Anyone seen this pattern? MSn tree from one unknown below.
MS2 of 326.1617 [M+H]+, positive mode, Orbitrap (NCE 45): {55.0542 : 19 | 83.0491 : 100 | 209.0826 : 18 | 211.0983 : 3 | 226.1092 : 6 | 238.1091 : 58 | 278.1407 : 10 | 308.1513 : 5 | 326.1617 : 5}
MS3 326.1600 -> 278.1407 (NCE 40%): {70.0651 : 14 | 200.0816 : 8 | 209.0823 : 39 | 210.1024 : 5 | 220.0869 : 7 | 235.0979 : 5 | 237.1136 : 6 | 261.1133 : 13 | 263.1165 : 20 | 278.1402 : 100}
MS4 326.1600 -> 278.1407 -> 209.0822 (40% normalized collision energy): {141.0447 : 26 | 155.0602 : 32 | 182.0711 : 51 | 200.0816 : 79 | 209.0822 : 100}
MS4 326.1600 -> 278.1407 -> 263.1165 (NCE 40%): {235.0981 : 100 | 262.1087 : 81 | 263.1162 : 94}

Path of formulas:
C17H20N5O2+ -(CH4O2)-> C16H16N5+ -(C4H7N)-> C12H9N4+
C17H20N5O2+ -(CH4O2)-> C16H16N5+ -(CH3)-> C15H13N5+
Question: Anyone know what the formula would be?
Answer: C17H19N5O2
Question: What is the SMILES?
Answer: Cc1nc(NCC2(O)CCOC2)c2cnn(-c3ccccc3)c2n1
